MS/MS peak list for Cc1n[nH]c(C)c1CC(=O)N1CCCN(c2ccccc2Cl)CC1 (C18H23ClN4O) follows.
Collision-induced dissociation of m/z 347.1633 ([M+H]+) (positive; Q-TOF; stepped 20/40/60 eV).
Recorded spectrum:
major (30-100%) | 109.077 / 347.164
moderate (5-30%) | 68.050 / 137.072 / 140.027 / 154.042 / 194.129 / 211.099
minor (0-5%) | 168.058 / 183.069
Ion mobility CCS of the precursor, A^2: 184.5
